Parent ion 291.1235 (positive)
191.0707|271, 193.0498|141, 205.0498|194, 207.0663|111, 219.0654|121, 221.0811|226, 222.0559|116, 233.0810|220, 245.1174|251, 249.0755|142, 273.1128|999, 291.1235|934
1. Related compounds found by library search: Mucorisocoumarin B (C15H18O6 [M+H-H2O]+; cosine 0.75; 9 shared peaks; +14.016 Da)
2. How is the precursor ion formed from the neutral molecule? [M+H-H2O]+
3. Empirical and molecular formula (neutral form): C16H20O6
4. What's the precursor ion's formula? C16H19O5+
5. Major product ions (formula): 273.1128 C16H17O4+; 245.1174 C15H17O3+; 233.0810 C13H13O4+; 221.0811 C12H13O4+; 191.0707 C11H11O3+
6. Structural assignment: COc1cc(OC)c2c(=O)oc(CC(O)CC(C)O)cc2c1
7. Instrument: Orbitrap ID-X
8. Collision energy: NCE 20%
